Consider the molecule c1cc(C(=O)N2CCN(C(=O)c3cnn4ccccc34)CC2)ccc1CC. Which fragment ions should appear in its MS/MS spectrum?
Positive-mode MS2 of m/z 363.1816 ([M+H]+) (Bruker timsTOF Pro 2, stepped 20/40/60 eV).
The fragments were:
90.034:4 105.070:3 117.045:6 133.065:10 145.040:100
CCS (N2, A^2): 188.9
